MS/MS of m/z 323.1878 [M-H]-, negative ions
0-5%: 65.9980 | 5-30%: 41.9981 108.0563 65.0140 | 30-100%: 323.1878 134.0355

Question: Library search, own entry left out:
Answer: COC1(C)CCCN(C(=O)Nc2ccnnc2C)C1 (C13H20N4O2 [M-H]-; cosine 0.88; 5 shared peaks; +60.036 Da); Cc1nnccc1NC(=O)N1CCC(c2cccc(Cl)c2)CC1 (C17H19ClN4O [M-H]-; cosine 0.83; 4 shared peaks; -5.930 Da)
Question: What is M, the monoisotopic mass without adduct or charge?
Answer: 324.1950
Question: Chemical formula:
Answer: C19H24N4O
Question: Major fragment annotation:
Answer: 134.0355 C6H4N3O-, 108.0563 C5H6N3-, 65.9980 C3NO-, 65.0140 C3HN2-, 41.9981 CNO-
Question: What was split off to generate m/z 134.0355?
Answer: C13H19N
Question: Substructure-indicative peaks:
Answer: 41.9981 = cyanate
Question: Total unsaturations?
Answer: 10
Question: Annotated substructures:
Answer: urea; benzene ring; piperidine
Question: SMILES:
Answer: Cc1nnccc1NC(=O)N1CCC(CCc2ccccc2)CC1
Question: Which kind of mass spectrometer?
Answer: Orbitrap ID-X
Question: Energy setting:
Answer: stepped or merged NCE 20/45/60
